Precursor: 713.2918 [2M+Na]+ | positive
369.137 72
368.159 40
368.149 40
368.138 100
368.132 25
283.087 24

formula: C18H23N3O2S
instrument: Bruker timsTOF Pro 2
collision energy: 40 eV
ccs: 272.9
